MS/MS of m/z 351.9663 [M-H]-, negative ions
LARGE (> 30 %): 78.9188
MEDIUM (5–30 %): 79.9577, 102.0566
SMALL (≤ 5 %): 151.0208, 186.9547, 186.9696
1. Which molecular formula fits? C11H13BrFNO4S
2. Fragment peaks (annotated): 102.0566 C4H8NO2-, 79.9577 O3S-, 78.9188 Br-
3. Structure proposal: CC(C(=O)O)N(C)S(=O)(=O)Cc1ccc(Br)c(F)c1
4. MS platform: Bruker timsTOF Pro 2
5. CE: 60 eV
6. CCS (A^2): 164.8
